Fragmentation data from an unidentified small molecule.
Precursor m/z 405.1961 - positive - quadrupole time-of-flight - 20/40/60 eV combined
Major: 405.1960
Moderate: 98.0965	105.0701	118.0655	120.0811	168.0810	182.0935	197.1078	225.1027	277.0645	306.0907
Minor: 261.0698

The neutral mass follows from [M+H]+ as 405.1961 - 1.0073 = 404.1888 Da.
113 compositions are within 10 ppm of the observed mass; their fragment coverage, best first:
C20H28N4O3S +1.5 ppm, 100%
C28H24N2O -0.1 ppm, 94%
C23H24F4N2 +3.1 ppm, 90%
Final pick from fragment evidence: C20H28N4O3S, at +1.5 ppm, RDBE 9.
Explaining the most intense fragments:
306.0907 C14H16N3O3S+, loss of C6H13N
277.0645 C13H13N2O3S+, loss of C7H16N2
120.0811 C8H10N+, loss of C12H19N3O3S
118.0655 C8H8N+, loss of C12H21N3O3S
105.0701 C8H9+, loss of C12H20N4O3S
Record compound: 1-methyl-4-[({3-[(4-methylpiperidin-1-yl)methyl]phenyl}methyl)sulfamoyl]-1H-pyrrole-2-carboxamide [C20H28N4O3S] CC1CCN(Cc2cccc(CNS(=O)(=O)c3cc(C(N)=O)n(C)c3)c2)CC1
